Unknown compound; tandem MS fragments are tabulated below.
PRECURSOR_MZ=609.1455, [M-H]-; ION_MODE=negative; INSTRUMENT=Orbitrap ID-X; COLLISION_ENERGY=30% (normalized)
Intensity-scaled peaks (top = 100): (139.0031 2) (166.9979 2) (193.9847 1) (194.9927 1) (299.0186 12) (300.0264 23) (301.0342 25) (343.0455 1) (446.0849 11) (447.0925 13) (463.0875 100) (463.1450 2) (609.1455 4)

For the [M-H]- case the neutral comes to 609.1455 + 1.0073 = 610.1528 Da.
Entry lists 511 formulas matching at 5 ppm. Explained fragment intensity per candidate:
C19H34N2O18S +0.1 ppm, 99%
C21H31FN6O10S2 +0.1 ppm, 99%
C25H26N10O5S2 -0.2 ppm, 100%
C25H32ClN6O6PS -0.4 ppm, 100%
C27H30O16 -1.0 ppm, 100%
Tie-break: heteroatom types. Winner C27H30O16 (-1.0 ppm, RDBE 13); runner-up C25H26N10O5S2 needs more element kinds.
Here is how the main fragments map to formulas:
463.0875 C21H19O12-, loss of an anhydro-deoxyhexose (C6H10O4)
447.0925 C21H19O11-, loss of an anhydrohexose (C6H10O5)
446.0849 C21H18O11-, loss of C6H11O5
301.0342 C15H9O7-, loss of C12H20O9
300.0264 C15H8O7-, loss of C12H21O9
299.0186 C15H7O7-, loss of C12H22O9
NP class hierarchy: Shikimates and Phenylpropanoids; Flavonoids
What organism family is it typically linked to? Crassulaceae
The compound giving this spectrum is Sinocrassoside C1, C27H30O16, SMILES CC1OC(Oc2cc(O)c3c(=O)c(OC4OC(CO)C(O)C(O)C4O)c(-c4ccc(O)cc4)oc3c2O)C(O)C(O)C1O.
